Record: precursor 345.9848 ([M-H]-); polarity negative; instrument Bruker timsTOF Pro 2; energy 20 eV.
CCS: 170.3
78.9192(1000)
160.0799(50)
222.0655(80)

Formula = C13H15BrClNO3
Fragments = 78.9192 Br-
Smiles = c1ccc(Cl)c(Br)c1CN(C)C(=O)C(C)(C)C(=O)O
